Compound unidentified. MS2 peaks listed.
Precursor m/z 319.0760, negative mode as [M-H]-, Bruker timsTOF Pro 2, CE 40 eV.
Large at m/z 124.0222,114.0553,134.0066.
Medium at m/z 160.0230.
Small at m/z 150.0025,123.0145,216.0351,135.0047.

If [M-H]- is correct, the neutral compound is 319.0760 + 1.0073 = 320.0833 Da.
How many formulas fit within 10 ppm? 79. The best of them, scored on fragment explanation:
C9H15F3N2O7 +0.4 ppm, 99%
C15H16N2O4S +0.6 ppm, 100%
C12H17FN2O5S -3.0 ppm, 100%
C10H11F3N6O3 -3.7 ppm, 100%
C12H14F2N2O6 +4.0 ppm, 100%
The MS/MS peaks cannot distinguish C15H16N2O4S from C10H11F3N6O3. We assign C15H16N2O4S (+0.6 ppm error, RDBE 9).
Going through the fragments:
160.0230 C9H6NS-, loss of C6H9NO4
150.0025 C7H4NOS-, loss of C8H11NO3
134.0066 C7H4NS-, loss of C8H11NO4
124.0222 C6H6NS-, loss of C9H9NO4
114.0553 C5H8NO2-, loss of C10H7NO2S
Fragment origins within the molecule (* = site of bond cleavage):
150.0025 *Sc1ccccc1NC(*)=O
124.0222 *Nc1ccccc1S*
114.0553 *N1CCC(C(=O)O)C1
Final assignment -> 1-[2-(3-oxo-3,4-dihydro-2H-1,4-benzothiazin-2-yl)acetyl]pyrrolidine-3-carboxylic acid, C15H16N2O4S, O=C(O)C1CCN(C(=O)CC2Sc3ccccc3NC2=O)C1
